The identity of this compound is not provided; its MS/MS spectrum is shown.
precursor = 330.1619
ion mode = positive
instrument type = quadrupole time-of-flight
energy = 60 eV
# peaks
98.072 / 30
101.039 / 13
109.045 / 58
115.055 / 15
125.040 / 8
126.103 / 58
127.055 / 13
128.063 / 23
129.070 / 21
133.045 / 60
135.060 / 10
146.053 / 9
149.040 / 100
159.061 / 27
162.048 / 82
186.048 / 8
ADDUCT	[M+H]+
FORMULA	C18H20FN3O2
SMILES	CCc1[nH]nc(NC(=O)C2CC23CCOc2ccc(F)cc23)c1C
